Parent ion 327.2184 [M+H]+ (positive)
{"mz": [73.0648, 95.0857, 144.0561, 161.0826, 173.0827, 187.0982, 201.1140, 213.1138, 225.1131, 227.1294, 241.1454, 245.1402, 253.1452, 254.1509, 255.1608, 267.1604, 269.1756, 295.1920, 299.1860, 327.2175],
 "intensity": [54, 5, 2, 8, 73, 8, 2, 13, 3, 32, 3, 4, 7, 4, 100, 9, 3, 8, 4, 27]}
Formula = C19H26N4O
Fragments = 255.1608 C15H19N4+; 173.0827 C9H9N4+; 73.0648 C4H9O+
Smiles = COC(C)Cn1c(-c2ccccc2)nnc1N1CCC2(CCC2)C1
Instrument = Bruker timsTOF Pro 2
Collision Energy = 40 eV
Ccs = 178.6
